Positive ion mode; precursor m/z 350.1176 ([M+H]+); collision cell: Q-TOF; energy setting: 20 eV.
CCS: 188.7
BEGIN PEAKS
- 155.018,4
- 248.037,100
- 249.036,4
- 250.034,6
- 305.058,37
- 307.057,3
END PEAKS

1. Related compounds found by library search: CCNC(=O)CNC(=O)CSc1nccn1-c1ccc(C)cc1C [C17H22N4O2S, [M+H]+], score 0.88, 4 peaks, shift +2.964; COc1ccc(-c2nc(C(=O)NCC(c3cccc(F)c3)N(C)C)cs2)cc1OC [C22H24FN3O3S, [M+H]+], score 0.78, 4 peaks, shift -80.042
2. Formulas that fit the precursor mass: C16H19N3O4S (+2.0 ppm), C13H26ClF2NOS2 (-2.6 ppm), C18H21Cl2N3 (-2.7 ppm); 86 CHNOPSFCl formulas within 10 ppm
3. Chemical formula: C16H19N3O4S
4. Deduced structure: Cc1ccc(S(=O)(=O)n2ccc(C(=O)NCC(=O)NCC)c2)cc1
